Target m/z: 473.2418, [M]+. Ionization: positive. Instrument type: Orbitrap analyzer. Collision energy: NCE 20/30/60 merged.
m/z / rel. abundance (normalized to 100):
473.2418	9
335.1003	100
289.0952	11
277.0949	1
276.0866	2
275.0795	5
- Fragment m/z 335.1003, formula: C17H14F3N2O2+
- State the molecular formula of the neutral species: C27H32F3N2O2+
- Can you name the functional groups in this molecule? ester; benzene ring; imidazole; trifluoromethyl
- Structure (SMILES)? CC1CCC(C(C)C)C(OC(=O)Cn2c(-c3cccc(C(F)(F)F)c3)[n+](C)c3ccccc32)C1
